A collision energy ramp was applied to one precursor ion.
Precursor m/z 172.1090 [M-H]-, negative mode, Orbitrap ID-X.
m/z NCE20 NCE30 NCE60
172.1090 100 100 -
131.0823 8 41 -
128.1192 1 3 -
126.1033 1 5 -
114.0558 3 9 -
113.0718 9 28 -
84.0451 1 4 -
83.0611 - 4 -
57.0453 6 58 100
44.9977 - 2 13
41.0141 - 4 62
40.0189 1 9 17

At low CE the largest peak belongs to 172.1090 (C7H14N3O2-); by high CE, 57.0453 (C2H5N2-) is largest.
fragments	113.0718 C5H9N2O-; 57.0453 C2H5N2-; 44.9977 CHO2-; 41.0141 CHN2-; 40.0189 C2H2N-
formula	C7H15N3O2
name	N5-(1-Iminoethyl)ornithine
smiles	N(CCCC(N)C(=O)O)=C(C)N
